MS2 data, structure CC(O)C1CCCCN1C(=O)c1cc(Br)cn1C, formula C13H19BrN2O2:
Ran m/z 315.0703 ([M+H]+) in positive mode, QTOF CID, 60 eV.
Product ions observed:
{"mz_values": [185.9552, 79.0416, 157.9605, 78.0341, 130.9495],
 "intensity_values": [1000, 980, 691, 664, 568]}
